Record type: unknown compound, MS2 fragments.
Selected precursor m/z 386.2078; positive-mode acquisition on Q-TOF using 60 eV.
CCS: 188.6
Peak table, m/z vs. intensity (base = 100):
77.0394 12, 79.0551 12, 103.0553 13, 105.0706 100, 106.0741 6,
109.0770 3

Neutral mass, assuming [M+H]+: 386.2078 - 1.0073 = 385.2005 Da.
62 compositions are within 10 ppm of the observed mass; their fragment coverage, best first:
C14H27N9O2S -0.8 ppm, 100%
C21H27N3O4 +1.0 ppm, 100%
C18H28FN3O5 -2.0 ppm, 100%
Candidate C21H27N3O4 preferred (+1.0 ppm, RDBE 10); candidates such as C14H27N9O2S achieve the same coverage only with more heteroatom kinds.
Major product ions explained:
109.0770 C6H9N2+, loss of C15H19NO4
105.0706 C8H9+, loss of C13H19N3O4
103.0553 C8H7+, loss of C13H21N3O4
79.0551 C6H7+, loss of C15H21N3O4
77.0394 C6H5+, loss of C15H23N3O4; phenyl
Portions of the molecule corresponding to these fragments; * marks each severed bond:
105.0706 *Cc1ccc(C)cc1
103.0553 *Cc1ccc(C)cc1
79.0551 *c1ccc(*)cc1
77.0394 *c1ccc(*)cc1
This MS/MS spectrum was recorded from Cc1ccc(Cn2nc(C)c(CCC(=O)N3CCOC(C(=O)O)C3)c2C)cc1, which has the formula C21H27N3O4.
